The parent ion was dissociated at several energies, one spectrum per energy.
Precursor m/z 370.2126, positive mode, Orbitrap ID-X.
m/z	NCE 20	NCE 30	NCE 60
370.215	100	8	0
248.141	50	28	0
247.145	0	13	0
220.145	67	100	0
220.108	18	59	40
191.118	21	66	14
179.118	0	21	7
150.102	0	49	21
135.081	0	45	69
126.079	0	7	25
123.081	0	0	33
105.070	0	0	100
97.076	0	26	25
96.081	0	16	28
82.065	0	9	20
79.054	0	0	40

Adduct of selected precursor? [M+H]+. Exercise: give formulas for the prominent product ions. 220.145 C12H18N3O+, 220.108 C11H14N3O2+, 191.118 C11H15N2O+, 179.118 C10H15N2O+, 150.102 C8H12N3+, 135.081 C9H11O+, 126.079 C6H10N2O+, 123.081 C8H11O+. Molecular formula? C21H27N3O3. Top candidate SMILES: Cc1ccc(C)c(OCC(=O)N2CCC3CCC32c2nnc(C(C)C)o2)c1.
